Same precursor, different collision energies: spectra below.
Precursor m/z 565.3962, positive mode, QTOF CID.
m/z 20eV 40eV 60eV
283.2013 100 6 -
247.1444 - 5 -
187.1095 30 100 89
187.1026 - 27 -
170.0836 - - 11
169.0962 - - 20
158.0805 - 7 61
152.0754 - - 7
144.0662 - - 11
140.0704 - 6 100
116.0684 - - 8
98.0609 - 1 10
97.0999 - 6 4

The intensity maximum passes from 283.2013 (C15H27N2O3+) at low energy to 140.0704 (C7H10NO2+) at high energy.
1. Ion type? [2M+H]+
2. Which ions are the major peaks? 283.2013 C15H27N2O3+; 187.1095 C8H15N2O3+; 158.0805 C7H12NO3+; 140.0704 C7H10NO2+
3. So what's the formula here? C15H26N2O3
4. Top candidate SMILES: CC1CCCCC1OCCNC(=O)C1CCC(=O)NC1
5. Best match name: N-{2-[(2-methylcyclohexyl)oxy]ethyl}-6-oxopiperidine-3-carboxamide
